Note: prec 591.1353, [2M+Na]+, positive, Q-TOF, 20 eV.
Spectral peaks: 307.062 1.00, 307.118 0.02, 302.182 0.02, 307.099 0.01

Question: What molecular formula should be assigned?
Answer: C14H12N4OS
Question: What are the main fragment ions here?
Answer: 307.062 C14H12N4NaOS+
